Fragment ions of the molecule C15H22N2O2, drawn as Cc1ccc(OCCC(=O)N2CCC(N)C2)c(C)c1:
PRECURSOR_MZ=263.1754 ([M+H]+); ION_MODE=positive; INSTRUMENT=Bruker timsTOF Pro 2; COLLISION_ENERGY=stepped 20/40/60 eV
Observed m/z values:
30-100%:
105.070, 141.103, 263.176
5-30%:
70.066, 77.039, 79.055, 85.040, 87.092, 95.061, 103.055, 113.071, 135.081, 177.092
0-5%:
86.061, 123.092
